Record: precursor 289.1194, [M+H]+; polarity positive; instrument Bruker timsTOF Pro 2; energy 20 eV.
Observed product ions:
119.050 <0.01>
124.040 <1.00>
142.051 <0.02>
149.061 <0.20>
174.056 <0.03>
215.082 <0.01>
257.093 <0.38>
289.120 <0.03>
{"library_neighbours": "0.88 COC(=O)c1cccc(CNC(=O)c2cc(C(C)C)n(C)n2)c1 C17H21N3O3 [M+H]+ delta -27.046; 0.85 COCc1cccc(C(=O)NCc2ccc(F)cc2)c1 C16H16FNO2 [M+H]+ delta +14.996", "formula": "C15H16N2O4", "precursor_ion": "C15H17N2O4+", "smiles": "COC(=O)c1ccccc1CNC(=O)c1nc(C)oc1C"}
